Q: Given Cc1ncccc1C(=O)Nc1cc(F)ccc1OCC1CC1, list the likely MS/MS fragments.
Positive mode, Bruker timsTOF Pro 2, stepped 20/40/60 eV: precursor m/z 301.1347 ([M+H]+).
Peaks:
s, over 30%:
301.1361 [C17H18FN2O2+]
m, 5 to 30%:
92.0503 93.0580 120.0452 201.0720 229.0781 [C13H10FN2O+] 246.0809 [C13H11FN2O2+] 247.0884 [C13H12FN2O2+]
